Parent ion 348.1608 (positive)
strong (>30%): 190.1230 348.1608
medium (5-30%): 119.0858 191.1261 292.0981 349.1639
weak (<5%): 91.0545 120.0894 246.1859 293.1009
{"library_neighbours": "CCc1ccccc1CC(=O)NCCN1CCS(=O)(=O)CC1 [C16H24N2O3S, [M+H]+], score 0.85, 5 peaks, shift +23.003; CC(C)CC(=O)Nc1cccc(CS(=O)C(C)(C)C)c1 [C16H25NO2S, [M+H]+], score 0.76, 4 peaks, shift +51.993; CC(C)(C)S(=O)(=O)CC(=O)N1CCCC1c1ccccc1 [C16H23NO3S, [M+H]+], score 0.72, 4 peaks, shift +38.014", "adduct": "[M+Na]+", "candidate_formulas": "C17H27NO3S (+1.3 ppm), C12H22F3N5O2 (-3.0 ppm), C11H28N5O2PS (+4.4 ppm), C14H25F2NO5 (+4.6 ppm), C12H25F2N5OS (-9.9 ppm); 26 CHNOPSFCl formulas within 10 ppm", "formula": "C17H27NO3S", "fragments": "292.0981 C13H19NNaO3S+; 246.1859 C16H24NO+; 190.1230 C12H16NO+; 119.0858 C9H11+", "neutral_losses": "C4H8 (butene) to 292.0981", "smiles": "Cc1ccc(C(C)C(=O)N(CCS(C)(=O)=O)C(C)(C)C)cc1", "name": "N-tert-butyl-N-(2-methanesulfonylethyl)-2-(4-methylphenyl)propanamide", "instrument": "Bruker timsTOF Pro 2", "collision_energy": "stepped 20/40/60 eV", "ccs": "175.5"}
